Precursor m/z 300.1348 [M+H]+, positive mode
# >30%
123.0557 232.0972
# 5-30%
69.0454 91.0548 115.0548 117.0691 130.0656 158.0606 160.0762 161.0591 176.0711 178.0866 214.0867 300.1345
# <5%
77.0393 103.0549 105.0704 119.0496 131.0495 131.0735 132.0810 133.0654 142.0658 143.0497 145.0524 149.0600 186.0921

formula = C16H17N3O3
fragments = 232.0972 C13H14NO3+, 123.0557 C6H7N2O+, 117.0691 C9H9+
groups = carboxylic acid, amide, benzene ring, pyrazole
smiles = O=C(O)c1cccc2c1CCN(C(=O)CCn1cccn1)C2
name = 2-[3-(1H-pyrazol-1-yl)propanoyl]-1,2,3,4-tetrahydroisoquinoline-5-carboxylic acid
instrument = Bruker timsTOF Pro 2
collision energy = 20/40/60 eV combined
ccs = 172.1
